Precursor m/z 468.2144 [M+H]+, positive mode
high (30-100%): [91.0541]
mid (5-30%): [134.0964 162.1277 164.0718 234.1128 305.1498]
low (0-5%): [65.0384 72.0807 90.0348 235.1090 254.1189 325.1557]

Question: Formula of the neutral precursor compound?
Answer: C22H30FN3O7
Question: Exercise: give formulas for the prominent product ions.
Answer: 305.1498 C16H21N2O4+; 235.1090 C9H16FN2O4+; 234.1128 C13H16NO3+; 164.0718 C6H11FNO3+; 162.1277 C11H16N+; 91.0541 C7H7+
Question: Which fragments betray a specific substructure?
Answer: 91.0541 = benzyl/tropylium
Question: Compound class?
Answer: Hybrid peptides
Question: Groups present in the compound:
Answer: ester; amide; ketone; methoxy; carbamate; benzene ring
Question: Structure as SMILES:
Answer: COC(=O)CC(NC(=O)C(C)NC(=O)C(NC(=O)OCc1ccccc1)C(C)C)C(=O)CF
Question: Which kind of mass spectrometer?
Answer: Orbitrap ID-X
Question: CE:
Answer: merged NCE 15/20/60
